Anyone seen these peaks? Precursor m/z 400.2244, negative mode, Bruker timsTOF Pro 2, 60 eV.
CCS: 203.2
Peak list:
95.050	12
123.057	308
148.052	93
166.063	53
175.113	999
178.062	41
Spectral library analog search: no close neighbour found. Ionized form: [M-H]-. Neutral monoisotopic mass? 401.2315. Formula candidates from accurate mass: C22H31N3O4 (+0.5 ppm), C17H34F3N3O2S (-1.8 ppm), C22H31F4NO (-6.2 ppm); 58 CHNOPSFCl formulas within 10 ppm. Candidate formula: C22H31N3O4. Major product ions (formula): 178.062 C8H8N3O2-, 175.113 C12H15O-, 166.063 C7H8N3O2-, 148.052 C7H6N3O-, 123.057 C6H7N2O-. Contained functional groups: ester, amide. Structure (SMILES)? CCOC(=O)C(CNC(=O)c1c(C)c(C)n[nH]c1=O)C1C2CC3CC(C2)CC1C3. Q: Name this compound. ethyl 2-(adamantan-2-yl)-3-[(5,6-dimethyl-3-oxo-2,3-dihydropyridazin-4-yl)formamido]propanoate.
